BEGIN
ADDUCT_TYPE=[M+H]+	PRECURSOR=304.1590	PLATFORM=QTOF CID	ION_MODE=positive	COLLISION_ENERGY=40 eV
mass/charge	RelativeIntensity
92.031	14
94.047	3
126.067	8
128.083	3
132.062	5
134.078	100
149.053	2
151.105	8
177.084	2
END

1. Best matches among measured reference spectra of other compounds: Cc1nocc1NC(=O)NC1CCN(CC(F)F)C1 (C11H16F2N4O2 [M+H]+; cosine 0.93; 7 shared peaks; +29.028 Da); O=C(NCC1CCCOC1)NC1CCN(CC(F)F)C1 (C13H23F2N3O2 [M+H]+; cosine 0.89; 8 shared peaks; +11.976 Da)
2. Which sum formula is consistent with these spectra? C12H19F2N5O2
3. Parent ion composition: C12H20F2N5O2+
4. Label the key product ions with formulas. 151.105 C6H13F2N2+, 134.078 C6H10F2N+, 92.031 C3H4F2N+
5. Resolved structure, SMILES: C(F)(F)CN1CCC(NC(=O)Nc2cn(C)nc2OC)C1
6. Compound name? 1-[1-(2,2-difluoroethyl)pyrrolidin-3-yl]-3-(3-methoxy-1-methyl-1H-pyrazol-4-yl)urea
